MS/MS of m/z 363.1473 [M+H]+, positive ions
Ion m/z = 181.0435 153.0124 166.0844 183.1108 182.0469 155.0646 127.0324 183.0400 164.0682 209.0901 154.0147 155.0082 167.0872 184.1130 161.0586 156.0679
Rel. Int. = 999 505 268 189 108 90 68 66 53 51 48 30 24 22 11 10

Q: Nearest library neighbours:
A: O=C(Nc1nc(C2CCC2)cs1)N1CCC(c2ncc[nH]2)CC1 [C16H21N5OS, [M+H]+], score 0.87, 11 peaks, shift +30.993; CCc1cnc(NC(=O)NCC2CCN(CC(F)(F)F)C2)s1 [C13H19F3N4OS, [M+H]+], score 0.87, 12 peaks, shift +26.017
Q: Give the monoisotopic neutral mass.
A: 362.1388
Q: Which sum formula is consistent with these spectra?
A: C15H21F3N4OS
Q: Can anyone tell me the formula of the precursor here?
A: C15H22F3N4OS+
Q: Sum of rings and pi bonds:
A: 6
Q: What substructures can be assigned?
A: tertiary amine; urea; pyrrolidine; thiazole; trifluoromethyl
Q: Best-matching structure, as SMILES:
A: O=C(NCC1CCN(CC(F)(F)F)C1)Nc1nc(C2CCC2)cs1
Q: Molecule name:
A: 1-(4-cyclobutyl-1,3-thiazol-2-yl)-3-{[1-(2,2,2-trifluoroethyl)pyrrolidin-3-yl]methyl}urea
Q: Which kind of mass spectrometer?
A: Bruker timsTOF Pro 2
Q: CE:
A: 40 eV
Q: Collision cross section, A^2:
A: 181.5
